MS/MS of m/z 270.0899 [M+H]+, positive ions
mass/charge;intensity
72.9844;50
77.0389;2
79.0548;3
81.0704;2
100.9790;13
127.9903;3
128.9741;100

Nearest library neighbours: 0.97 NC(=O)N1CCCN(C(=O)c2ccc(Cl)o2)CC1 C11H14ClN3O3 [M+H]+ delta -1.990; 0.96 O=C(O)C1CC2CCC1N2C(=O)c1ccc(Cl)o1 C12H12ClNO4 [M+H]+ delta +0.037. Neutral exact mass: 269.0819. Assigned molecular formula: C13H16ClNO3. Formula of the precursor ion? C13H17ClNO3+. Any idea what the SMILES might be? O=C(c1ccc(Cl)o1)N1CCOC2CCCCC21. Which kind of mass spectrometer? Bruker timsTOF Pro 2. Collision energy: 60 eV. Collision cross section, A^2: 158.0.
